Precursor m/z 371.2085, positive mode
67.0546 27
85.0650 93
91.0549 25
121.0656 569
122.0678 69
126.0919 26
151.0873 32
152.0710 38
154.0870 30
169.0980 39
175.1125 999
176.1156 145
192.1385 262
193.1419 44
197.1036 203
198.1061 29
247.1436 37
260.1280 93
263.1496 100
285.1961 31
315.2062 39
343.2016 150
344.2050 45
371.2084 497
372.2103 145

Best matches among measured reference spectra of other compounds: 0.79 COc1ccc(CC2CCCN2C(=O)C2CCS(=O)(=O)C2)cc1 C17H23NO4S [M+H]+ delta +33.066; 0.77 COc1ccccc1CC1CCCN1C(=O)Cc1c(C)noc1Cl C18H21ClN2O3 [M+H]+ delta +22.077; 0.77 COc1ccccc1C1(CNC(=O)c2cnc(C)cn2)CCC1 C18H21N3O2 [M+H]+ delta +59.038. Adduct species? [M+H]+. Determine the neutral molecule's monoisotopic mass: 370.2005. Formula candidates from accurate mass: C20H26N4O3 (+2.0 ppm), C13H23FN10O2 (+6.1 ppm), C13H31N4O6P (+8.4 ppm); 57 CHNOPSFCl formulas within 10 ppm. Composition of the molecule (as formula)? C20H26N4O3. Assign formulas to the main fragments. 263.1496 C13H19N4O2+, 197.1036 C8H13N4O2+, 192.1385 C12H18NO+, 175.1125 C12H15O+, 121.0656 C8H9O+, 85.0650 C5H9O+. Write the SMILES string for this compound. COc1ccccc1C1(CNC(=O)c2cn(CC3(C)COC3)nn2)CCC1. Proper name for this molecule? N-{[1-(2-methoxyphenyl)cyclobutyl]methyl}-1-[(3-methyloxetan-3-yl)methyl]-1H-1,2,3-triazole-4-carboxamide. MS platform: Bruker timsTOF Pro 2. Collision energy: 20 eV. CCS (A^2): 189.7.
